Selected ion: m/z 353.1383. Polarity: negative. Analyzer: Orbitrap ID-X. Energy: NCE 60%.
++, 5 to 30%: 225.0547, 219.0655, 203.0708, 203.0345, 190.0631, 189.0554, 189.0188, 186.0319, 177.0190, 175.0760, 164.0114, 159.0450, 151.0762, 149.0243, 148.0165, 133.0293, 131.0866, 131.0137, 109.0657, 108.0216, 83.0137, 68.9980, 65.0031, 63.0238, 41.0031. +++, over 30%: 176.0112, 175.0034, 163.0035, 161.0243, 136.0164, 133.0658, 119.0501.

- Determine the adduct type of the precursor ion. [M-H]-
- Monoisotopic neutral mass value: 354.1467
- What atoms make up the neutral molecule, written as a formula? C21H22O5
- What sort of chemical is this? Flavans
- Tentative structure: COc1ccc(C2CC(=O)c3c(cc(O)c(CC=C(C)C)c3O)O2)cc1
